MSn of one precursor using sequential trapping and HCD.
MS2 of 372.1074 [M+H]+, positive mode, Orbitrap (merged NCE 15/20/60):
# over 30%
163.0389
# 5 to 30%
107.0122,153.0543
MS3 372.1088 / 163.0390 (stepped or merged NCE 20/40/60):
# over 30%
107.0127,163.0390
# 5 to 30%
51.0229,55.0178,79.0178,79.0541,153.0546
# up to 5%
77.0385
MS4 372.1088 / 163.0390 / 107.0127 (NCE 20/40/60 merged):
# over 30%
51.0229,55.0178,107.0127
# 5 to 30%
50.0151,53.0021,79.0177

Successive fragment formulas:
C19H18NO7+, minus C10H11NO4 gives C9H7O3+, minus C3H4O gives C6H3O2+
1. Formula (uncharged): C19H17NO7
2. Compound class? Anilides
3. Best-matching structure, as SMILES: c1(C(=O)Nc2cc(C(=O)OC)ccc2C(=O)OC)ccc2c(c1)OCCO2
